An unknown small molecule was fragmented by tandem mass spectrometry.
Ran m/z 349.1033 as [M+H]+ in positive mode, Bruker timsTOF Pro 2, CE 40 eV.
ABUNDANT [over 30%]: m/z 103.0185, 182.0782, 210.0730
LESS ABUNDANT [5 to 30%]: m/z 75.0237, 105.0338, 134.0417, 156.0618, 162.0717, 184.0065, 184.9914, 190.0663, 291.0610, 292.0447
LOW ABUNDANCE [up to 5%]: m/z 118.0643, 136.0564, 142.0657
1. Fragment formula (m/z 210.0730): C11H10F2NO+
2. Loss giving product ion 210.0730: C3H9NO3S
3. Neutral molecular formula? C14H18F2N2O4S
4. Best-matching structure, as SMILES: CC(CO)NS(=O)(=O)c1ccc(C(=O)N2CC(F)C(F)C2)cc1
5. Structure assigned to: 4-[(3R,4S)-3,4-difluoropyrrolidine-1-carbonyl]-N-(1-hydroxypropan-2-yl)benzene-1-sulfonamide
